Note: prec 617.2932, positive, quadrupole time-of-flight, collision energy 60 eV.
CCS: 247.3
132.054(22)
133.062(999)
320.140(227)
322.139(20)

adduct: [2M+Na]+
formula: C14H23N3O2S
smiles: CN(c1ccn(C)n1)S(=O)(=O)CC12CCC(CC1)CC2
